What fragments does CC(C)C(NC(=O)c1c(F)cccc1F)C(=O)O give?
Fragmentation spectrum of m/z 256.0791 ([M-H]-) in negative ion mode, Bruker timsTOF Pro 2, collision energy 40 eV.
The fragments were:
93.015 100 C6H2F-
113.021 58 C6H3F2-
95.030 17 C6H4F-
149.028 16 C8H4FNO-
75.023 12 C6H3-
68.051 10 C4H6N-
95.034 6
142.051 3 C6H8NO3-
99.044 3 C5H7O2-
73.011 2
73.008 2 C6H-
Collision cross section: 158.0
